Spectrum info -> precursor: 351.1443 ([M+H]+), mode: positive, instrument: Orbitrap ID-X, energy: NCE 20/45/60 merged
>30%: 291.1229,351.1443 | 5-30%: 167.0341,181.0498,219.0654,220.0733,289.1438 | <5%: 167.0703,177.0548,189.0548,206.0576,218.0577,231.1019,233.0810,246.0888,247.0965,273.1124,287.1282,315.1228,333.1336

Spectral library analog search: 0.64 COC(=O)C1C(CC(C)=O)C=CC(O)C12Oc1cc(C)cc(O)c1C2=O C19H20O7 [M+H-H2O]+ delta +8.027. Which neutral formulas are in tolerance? C16H22ClF3N2O (-0.7 ppm), C9H24FN4O7P (+1.0 ppm), C18H22O7 (+1.3 ppm), C14H26F4OS2 (+2.6 ppm), C13H23ClF4N2O2 (-4.0 ppm); 36 CHNOPSFCl formulas within 5 ppm. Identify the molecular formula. C18H22O7. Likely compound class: Benzopyrans / 1-benzopyrans. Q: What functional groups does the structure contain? carboxylic acid; alcohol; methoxy; benzene ring. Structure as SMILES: COc1cc(OC)c2c(=O)cc(CC(O)CCCCC(=O)O)oc2c1.
